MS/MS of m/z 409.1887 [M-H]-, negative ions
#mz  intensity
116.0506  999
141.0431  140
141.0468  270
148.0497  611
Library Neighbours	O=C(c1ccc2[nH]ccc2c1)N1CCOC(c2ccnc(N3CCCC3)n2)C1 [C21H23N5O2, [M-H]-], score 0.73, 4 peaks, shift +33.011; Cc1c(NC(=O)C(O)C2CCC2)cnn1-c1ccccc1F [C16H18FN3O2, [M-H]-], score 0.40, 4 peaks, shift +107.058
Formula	C22H26N4O4
Fragments	141.0468 C9H5N2-; 116.0506 C8H6N-
Name	7-{4-methoxy-4-[3-(oxan-4-yl)-1,2,4-oxadiazol-5-yl]piperidine-1-carbonyl}-1H-indole
Smiles	c1ccc(C(=O)N2CCC(OC)(c3nc(C4CCOCC4)no3)CC2)c2[nH]ccc12
Instrument	Bruker timsTOF Pro 2
Collision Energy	60 eV
Ccs	223.6
